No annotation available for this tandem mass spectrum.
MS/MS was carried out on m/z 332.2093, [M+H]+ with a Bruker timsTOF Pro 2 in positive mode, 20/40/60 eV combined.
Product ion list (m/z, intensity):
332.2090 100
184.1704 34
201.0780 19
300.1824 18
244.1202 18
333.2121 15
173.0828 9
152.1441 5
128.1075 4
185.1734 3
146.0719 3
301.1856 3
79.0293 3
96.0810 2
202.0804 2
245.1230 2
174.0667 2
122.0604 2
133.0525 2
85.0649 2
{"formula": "C17H25N5O2", "smiles": "C(C)(C)CCN1CCC(OC)(c2nc(-c3cnccn3)no2)CC1"}
